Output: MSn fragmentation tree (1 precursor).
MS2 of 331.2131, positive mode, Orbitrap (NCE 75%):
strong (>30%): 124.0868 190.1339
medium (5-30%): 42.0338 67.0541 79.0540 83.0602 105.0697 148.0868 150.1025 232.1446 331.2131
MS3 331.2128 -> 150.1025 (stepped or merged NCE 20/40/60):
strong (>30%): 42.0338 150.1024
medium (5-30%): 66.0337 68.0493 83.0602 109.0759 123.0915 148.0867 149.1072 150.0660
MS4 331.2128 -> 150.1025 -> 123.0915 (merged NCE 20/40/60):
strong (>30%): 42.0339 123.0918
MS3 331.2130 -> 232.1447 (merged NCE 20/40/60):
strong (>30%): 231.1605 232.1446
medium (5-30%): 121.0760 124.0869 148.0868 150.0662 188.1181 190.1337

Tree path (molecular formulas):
C18H27N4O2+ -(C10H15NO2)-> C8H12N3+ -(CHN)-> C7H11N2+
C18H27N4O2+ -(C5H9NO)-> C13H18N3O+
- Adduct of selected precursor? [M+H]+
- Anyone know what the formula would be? C18H26N4O2
- Molecular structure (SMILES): Cc1cc(N2C3CCC2CC2(C3)CN(C)C(=O)C(C)O2)nc(C)n1
